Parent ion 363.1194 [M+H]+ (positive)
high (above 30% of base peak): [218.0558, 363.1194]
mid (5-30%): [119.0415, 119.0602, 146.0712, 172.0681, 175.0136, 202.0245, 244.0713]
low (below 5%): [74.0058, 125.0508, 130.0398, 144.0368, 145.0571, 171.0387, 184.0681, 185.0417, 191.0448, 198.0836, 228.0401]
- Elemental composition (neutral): C16H16F2N6S
- Which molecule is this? 5-{4-[6-(difluoromethyl)-2-(methylsulfanyl)pyrimidin-4-yl]piperazin-1-yl}pyridine-2-carbonitrile
- Assigned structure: CSc1nc(C(F)F)cc(N2CCN(c3ccc(C#N)nc3)CC2)n1
- Which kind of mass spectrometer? Orbitrap ID-X, MSn scans merged into one pseudo-MS2
- Energy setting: merged NCE 20/40/45/60
